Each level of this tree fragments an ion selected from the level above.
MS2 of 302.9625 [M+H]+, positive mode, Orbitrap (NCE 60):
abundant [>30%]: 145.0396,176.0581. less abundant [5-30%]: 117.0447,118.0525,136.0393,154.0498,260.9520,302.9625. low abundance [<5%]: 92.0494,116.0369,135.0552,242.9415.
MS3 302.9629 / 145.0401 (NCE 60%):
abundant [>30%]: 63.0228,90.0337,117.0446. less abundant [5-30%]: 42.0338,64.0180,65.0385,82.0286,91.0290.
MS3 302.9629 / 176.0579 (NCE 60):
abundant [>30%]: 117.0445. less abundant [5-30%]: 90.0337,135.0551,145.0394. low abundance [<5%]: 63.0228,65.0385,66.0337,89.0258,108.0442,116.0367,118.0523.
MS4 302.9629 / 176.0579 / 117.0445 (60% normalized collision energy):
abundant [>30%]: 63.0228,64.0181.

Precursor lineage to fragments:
C9H8IN2O2+, minus CH3IO gives C8H5N2O+
C9H8IN2O2+, minus I gives C9H8N2O2+, minus C2H3O2 gives C7H5N2+
Q: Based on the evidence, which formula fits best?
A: C9H7IN2O2
Q: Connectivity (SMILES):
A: c1(C(=O)OC)ccc2ncc(I)n2c1
